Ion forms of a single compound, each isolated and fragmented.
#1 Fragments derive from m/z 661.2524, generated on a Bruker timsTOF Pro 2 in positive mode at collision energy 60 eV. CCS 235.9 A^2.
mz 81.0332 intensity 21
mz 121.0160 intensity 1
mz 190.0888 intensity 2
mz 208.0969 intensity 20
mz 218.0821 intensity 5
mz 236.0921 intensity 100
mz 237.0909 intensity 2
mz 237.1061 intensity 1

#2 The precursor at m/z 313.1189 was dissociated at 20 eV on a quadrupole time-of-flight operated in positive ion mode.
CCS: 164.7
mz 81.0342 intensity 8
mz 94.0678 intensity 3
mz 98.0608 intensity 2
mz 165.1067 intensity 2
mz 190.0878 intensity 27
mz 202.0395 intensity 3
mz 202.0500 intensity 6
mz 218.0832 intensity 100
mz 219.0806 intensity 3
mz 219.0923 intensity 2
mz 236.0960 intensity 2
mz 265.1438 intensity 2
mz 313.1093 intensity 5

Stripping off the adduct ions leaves 330.1226 from 661.2524 as [2M+H]+, 330.1222 from 313.1189 as [M+H-H2O]+.
FORMULA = C17H18N2O5
FRAGMENTS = from the [2M+H]+ precursor, 236.0921 C12H14NO4+; 218.0821 C12H12NO3+; 208.0969 C11H14NO3+; 81.0332 C5H5O+
SMILES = O=C(O)C1CCCN(C(=O)c2ccc(Cn3ccccc3=O)o2)C1
